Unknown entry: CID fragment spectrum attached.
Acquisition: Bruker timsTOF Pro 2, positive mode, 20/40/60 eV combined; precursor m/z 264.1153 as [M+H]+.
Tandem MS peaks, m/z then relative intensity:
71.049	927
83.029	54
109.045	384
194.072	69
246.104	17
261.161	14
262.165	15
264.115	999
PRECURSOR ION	C13H15FN3O2+
FORMULA	C13H14FN3O2
GROUPS	aniline nitrogen, benzene ring, aryl fluoride
SMILES	Fc1cccc(CNc2nnc(C3CCCO3)o2)c1
